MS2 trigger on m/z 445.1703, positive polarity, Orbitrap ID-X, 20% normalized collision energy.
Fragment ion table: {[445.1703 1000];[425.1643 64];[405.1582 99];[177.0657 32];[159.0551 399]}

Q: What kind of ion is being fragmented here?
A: [M+H]+
Q: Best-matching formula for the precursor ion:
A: C20H20F3N8O+
Q: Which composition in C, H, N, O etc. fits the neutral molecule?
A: C20H19F3N8O
Q: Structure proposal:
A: Cn1nc(C(=O)N2CCCN(c3ccc4nnc(C(F)(F)F)n4n3)CC2)c2ccccc21
